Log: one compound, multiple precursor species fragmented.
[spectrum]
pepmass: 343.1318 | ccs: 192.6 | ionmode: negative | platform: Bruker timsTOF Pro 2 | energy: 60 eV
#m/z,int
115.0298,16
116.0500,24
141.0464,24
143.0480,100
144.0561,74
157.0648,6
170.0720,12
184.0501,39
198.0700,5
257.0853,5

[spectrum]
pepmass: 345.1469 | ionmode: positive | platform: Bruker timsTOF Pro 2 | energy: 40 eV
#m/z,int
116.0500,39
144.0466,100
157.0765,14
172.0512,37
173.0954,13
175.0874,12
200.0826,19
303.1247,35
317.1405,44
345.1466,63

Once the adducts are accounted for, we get 344.1391 from 343.1318 as [M-H]-, 344.1396 from 345.1469 as [M+H]+.
FORMULA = C19H16N6O
FRAGMENTS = from the [M+H]+ precursor, 200.0826 C11H10N3O+; 172.0512 C9H6N3O+; 157.0765 C10H9N2+
SMILES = Cn1ccnc1-c1cccc(NC(=O)c2cccc(-c3ncn[nH]3)c2)c1
